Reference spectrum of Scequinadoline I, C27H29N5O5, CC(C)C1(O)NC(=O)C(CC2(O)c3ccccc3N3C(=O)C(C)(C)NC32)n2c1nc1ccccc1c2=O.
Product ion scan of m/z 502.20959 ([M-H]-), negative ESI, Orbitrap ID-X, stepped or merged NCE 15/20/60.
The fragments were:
m/z	Relative intensity
268.10767	1.000
484.19636	0.590
225.05353	0.579
227.08170	0.409
197.05868	0.338
145.04016	0.336
240.11331	0.328
184.07611	0.180
